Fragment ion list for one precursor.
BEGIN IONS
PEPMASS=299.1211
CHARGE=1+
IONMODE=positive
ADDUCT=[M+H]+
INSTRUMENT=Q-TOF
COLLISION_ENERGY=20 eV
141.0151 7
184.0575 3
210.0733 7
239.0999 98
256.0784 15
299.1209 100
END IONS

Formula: C14H16F2N2O3
Smiles: O=C(O)CCN1CCN(C(=O)c2c(F)cccc2F)CC1
